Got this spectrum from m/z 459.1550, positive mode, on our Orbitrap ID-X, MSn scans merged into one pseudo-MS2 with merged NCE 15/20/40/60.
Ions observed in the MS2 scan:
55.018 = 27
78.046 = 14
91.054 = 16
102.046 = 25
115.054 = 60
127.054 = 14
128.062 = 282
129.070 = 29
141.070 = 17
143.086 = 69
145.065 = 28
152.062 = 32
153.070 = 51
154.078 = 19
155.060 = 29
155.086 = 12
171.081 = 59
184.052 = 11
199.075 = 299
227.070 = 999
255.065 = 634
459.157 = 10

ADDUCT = [M+H]+
FORMULA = C26H22N2O6
FRAGMENTS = 255.065 C15H11O4+; 227.070 C14H11O3+; 199.075 C13H11O2+
RDBE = 17
SMILES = Cc1coc2cc3oc(=O)c(CC(=O)NC(Cc4c[nH]c5ccccc45)C(=O)O)c(C)c3cc12
NAME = EiM07-29544
